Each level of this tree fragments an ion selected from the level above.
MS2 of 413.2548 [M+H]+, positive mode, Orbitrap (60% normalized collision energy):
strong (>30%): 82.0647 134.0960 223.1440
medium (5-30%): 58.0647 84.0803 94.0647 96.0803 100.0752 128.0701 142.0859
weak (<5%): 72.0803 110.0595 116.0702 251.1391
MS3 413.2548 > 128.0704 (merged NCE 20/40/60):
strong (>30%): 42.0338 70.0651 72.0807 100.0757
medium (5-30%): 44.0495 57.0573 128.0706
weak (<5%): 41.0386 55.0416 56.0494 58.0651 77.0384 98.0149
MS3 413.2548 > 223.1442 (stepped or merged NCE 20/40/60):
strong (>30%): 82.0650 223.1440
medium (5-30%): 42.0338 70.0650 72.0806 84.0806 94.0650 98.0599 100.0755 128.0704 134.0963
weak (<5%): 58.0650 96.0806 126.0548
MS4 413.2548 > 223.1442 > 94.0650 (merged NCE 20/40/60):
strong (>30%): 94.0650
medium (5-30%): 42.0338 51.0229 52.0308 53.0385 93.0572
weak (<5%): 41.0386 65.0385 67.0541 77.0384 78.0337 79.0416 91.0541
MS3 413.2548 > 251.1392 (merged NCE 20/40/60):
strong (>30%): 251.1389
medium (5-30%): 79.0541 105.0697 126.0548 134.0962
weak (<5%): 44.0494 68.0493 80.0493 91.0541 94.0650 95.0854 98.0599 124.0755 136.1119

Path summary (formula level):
C23H33N4O3+ -(C17H23N3O)-> C6H10NO2+
C23H33N4O3+ -(C11H14N2O)-> C12H19N2O2+ -(C6H11NO2)-> C6H8N+
C23H33N4O3+ -(C10H14N2)-> C13H19N2O3+
FORMULA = C23H32N4O3
SMILES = N1(C(=O)CN2C3CCC2CC2(C3)CN(C)C(=O)CO2)CCN(c2ccccc2)CC1
